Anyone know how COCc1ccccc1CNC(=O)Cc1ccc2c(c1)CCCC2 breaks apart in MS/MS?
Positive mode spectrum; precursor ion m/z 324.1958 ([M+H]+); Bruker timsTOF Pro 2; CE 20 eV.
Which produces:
m/z 120.081 [92] (C8H10N+) / 145.102 [14] (C11H13+) / 233.133 [3] / 247.149 [8] / 292.170 [100] (C20H22NO+) / 324.197 [3] (C21H26NO2+)
CCS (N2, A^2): 263.6
